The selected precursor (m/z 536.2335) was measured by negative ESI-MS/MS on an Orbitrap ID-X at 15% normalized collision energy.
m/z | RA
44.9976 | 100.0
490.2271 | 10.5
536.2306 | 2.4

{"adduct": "[M+HCOO]-", "formula": "C27H33N5O2S", "neutral_losses": "CH2O2 (formic acid from the adduct) to 490.2271", "smiles": "COc1ccccc1N1CCN(c2cc(SCC(=O)NC(C)CCc3ccccc3)ncn2)CC1", "name": "2-({6-[4-(2-METHOXYPHENYL)PIPERAZIN-1-YL]PYRIMIDIN-4-YL}SULFANYL)-N-(4-PHENYLBUTAN-2-YL)ACETAMIDE"}
